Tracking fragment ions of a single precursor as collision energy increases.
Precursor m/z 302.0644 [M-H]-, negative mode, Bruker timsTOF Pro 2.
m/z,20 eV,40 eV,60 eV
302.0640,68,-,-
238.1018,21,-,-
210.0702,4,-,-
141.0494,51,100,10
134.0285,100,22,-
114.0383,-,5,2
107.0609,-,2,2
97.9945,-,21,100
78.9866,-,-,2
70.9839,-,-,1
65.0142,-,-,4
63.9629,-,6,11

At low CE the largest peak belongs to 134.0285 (C4H8NO2S-); by high CE, 97.9945 (C3H2N2S-) is largest.
Which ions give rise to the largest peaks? 238.1018 C11H16N3OS-; 141.0494 C6H9N2S-; 134.0285 C4H8NO2S-; 97.9945 C3H2N2S-; 63.9629 O2S-. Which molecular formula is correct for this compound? C11H17N3O3S2. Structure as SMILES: CCCc1cnc(NC(=O)N2CCS(=O)(=O)CC2)s1.
